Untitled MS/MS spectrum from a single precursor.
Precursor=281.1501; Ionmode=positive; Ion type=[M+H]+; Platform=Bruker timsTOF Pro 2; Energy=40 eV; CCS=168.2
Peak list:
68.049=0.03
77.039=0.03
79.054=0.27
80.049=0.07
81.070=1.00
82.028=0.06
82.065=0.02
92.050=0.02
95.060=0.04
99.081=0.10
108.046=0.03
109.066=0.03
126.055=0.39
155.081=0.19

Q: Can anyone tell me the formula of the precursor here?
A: C14H21N2O4+
Q: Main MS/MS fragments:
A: 126.055 C6H8NO2+, 81.070 C6H9+, 79.054 C6H7+
Q: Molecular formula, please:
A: C14H20N2O4
Q: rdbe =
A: 6
Q: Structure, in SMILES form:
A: CC1(C)CCC(C(=O)N2CC(c3cc(CO)on3)C2)O1
